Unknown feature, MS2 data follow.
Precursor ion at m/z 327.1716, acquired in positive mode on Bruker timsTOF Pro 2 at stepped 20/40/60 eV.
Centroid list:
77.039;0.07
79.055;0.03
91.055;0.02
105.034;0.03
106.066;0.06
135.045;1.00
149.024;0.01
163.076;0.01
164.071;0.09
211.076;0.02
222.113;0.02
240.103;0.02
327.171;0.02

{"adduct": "[M+H]+", "formula": "C19H22N2O3", "smiles": "c1c(CN(C)C(=O)C(C)C(N)c2ccccc2)ccc2c1OCO2"}
